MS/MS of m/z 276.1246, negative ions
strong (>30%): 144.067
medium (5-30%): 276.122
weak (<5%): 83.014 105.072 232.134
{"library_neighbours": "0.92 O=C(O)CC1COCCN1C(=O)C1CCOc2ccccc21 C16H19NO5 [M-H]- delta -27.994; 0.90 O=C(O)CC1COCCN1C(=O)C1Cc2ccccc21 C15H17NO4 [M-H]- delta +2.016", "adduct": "[M-H]-", "formula": "C15H19NO4", "fragments": "232.134 C14H18NO2-; 144.067 C6H10NO3-; 83.014 C4H3O2-", "smiles": "CC(C(=O)N1CCOCC1CC(=O)O)c1ccccc1", "instrument": "Bruker timsTOF Pro 2", "collision_energy": "stepped 20/40/60 eV"}
